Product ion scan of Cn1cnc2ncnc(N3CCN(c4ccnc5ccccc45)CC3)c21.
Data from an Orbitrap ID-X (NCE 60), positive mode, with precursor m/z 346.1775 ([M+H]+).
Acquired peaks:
202.109[100]|171.092[25]|133.051[18]|176.093[16]|143.073[14]|70.065[11]|151.061[10]|187.085[6]
